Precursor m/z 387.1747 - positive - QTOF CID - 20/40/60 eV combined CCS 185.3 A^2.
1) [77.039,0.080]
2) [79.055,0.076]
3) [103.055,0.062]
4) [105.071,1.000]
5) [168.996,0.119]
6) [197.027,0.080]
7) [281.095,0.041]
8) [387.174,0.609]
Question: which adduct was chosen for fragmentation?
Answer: [M+H]+
Question: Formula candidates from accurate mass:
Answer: C21H26N2O3S (+2.6 ppm), C18H30N2O3S2 (-6.1 ppm), C21H29ClF2S (+7.2 ppm); 99 CHNOPSFCl formulas within 10 ppm
Question: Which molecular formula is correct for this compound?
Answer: C21H26N2O3S
Question: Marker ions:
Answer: 77.039 = phenyl
Question: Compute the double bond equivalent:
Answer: 10
Question: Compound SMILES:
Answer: CCS(=O)(=O)c1ccccc1C(=O)N1CCN(Cc2ccccc2C)CC1
